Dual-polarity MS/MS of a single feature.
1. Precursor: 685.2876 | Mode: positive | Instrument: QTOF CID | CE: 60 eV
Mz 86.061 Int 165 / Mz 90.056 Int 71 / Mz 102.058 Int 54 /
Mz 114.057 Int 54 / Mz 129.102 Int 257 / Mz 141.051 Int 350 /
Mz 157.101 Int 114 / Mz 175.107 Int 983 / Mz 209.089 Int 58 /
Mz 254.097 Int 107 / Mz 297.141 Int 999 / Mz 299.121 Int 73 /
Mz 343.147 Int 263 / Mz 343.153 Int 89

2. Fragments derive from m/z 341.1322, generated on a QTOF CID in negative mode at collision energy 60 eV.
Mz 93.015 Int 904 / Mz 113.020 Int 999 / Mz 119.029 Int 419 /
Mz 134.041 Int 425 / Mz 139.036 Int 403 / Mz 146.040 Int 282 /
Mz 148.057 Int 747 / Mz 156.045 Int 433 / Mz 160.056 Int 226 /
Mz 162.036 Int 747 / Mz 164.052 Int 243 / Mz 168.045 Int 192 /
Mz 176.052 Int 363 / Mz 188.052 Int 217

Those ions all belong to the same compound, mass 342.1402 from 685.2876 as [2M+H]+, 342.1395 from 341.1322 as [M-H]-.
1. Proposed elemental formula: C16H20F2N2O4
2. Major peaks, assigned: from the [2M+H]+ precursor, 343.147 C16H21F2N2O4+, 297.141 C15H19F2N2O2+, 175.107 C7H15N2O3+, 141.051 C8H7F2+, 129.102 C6H13N2O+
3. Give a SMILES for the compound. CN(CC(=O)O)C1CN(C(=O)CCc2cc(F)ccc2F)CC1O
